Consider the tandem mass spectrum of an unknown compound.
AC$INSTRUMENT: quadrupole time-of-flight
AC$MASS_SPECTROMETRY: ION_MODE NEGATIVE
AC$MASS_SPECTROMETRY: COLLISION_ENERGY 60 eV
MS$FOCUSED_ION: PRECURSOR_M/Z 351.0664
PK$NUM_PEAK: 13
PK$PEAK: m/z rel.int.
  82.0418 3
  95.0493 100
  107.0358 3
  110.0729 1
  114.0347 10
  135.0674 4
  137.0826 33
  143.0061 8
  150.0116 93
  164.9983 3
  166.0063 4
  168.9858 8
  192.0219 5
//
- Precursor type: [M-H]-
- Which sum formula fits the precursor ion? C15H13ClFN4O3-
- Which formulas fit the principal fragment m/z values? 192.0219 C10H7ClNO-, 168.9858 C8H3ClFO-, 166.0063 C8H5ClNO-, 150.0116 C8H5ClN-, 143.0061 C7H5ClF-, 137.0826 C6H9N4-, 135.0674 C6H7N4-
- Determine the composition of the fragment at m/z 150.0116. C8H5ClN-
- Molecular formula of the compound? C15H14ClFN4O3
- RDBE: 10
- Substructures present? carboxylic acid; amide; benzene ring; aryl fluoride; aryl chloride
- Predicted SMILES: Cc1nnc2n1CC(C(=O)O)N(C(=O)Cc1c(F)cccc1Cl)C2
